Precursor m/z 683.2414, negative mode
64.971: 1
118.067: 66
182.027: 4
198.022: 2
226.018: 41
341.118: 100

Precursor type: [2M-H]-
Molecule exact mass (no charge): 342.1249
Neutral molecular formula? C15H22N2O5S
Which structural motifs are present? carboxylic acid, methoxy, sulfonamide, benzene ring, piperidine
Resolved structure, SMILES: COC1CCN(S(=O)(=O)NC(Cc2ccccc2)C(=O)O)CC1
Which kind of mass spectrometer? Bruker timsTOF Pro 2
CE: stepped 20/40/60 eV
CCS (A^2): 247.0
